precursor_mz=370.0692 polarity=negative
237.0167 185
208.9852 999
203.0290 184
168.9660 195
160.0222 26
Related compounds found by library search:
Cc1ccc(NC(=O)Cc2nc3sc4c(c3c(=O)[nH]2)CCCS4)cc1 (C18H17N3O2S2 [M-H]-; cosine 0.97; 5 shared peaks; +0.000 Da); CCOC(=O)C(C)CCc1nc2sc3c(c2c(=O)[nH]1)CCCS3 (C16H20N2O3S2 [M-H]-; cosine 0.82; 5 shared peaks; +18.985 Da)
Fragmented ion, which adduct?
[M-H]-
Candidate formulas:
C18H17N3O2S2 (+0.7 ppm), C16H19FNO4PS (+2.2 ppm), C9H16F2N7O3PS (+6.4 ppm), C13H15ClFN7OS (+9.0 ppm), C13H15F2N7S2 (-9.1 ppm); 136 CHNOPSFCl formulas within 10 ppm
Neutral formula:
C18H17N3O2S2
Which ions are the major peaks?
237.0167 C10H9N2OS2-; 208.9852 C8H5N2OS2-; 203.0290 C10H7N2OS-
Write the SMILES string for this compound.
Cc1cccc(NC(=O)Cc2nc3sc4c(c3c(=O)[nH]2)CCCS4)c1
Instrument:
Bruker timsTOF Pro 2
Which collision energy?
40 eV
Collision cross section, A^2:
191.9
